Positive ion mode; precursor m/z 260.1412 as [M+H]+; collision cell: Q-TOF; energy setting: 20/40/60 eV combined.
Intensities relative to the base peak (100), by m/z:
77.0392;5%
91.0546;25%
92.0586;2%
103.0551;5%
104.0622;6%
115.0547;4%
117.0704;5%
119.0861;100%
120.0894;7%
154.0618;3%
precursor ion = C14H18N3O2+
formula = C14H17N3O2
smiles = n1oc(C(=O)N(C)Cc2c(C)cccc2C)nc1C
